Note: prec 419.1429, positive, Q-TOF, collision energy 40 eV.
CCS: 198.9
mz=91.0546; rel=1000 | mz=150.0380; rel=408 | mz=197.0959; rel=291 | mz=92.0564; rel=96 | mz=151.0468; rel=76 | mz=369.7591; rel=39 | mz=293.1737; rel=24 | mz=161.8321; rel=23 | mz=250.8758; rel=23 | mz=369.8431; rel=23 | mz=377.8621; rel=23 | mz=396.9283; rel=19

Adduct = [M+H]+
Neutral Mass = 418.1351
Candidate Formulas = C16H30Cl2FN2O3P (+0.3 ppm), C24H22N2O3S (+1.2 ppm), C10H24F5N6O2PS (+4.1 ppm), C19H20F2N6OS (-7.4 ppm), C13H28Cl2N6O3S (+8.5 ppm); 200 CHNOPSFCl formulas within 10 ppm
Formula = C24H22N2O3S
Precursor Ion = C24H23N2O3S+
Fragments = 197.0959 C14H13O+, 151.0468 C8H9NS+, 150.0380 C8H8NS+, 91.0546 C7H7+
Groups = amide; lactam; thioether; benzene ring
Smiles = c1ccc(COc2ccc(CNC(=O)CN3C(=O)CSc4ccccc43)cc2)cc1
Name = N-{[4-(benzyloxy)phenyl]methyl}-2-(3-oxo-3,4-dihydro-2H-1,4-benzothiazin-4-yl)acetamide
